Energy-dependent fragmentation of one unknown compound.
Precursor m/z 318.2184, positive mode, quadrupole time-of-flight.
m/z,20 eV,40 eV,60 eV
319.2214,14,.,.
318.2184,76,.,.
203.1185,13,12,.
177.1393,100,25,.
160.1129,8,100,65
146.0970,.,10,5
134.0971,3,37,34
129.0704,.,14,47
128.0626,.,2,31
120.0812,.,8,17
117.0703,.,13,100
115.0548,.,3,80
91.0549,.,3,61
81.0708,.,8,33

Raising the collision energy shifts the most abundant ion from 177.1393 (C11H17N2+) to 117.0703 (C9H9+).
1. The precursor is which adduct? [M+H]+
2. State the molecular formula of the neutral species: C18H27N3O2
3. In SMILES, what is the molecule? CN1CCC(NC(=O)NC2CCCCC2O)C1c1ccccc1
